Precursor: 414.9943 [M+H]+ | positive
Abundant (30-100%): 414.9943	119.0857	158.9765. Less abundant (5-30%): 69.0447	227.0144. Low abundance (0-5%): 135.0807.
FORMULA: C18H14Cl4N2O
CLASS: Benzenoids > Benzene and substituted derivatives > Benzylethers
NAME: Isoconazole
SMILES: Clc1ccc(C(Cn2ccnc2)OCc2c(Cl)cccc2Cl)c(Cl)c1
INSTRUMENT: Orbitrap ID-X
COLLISION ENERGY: NCE 15
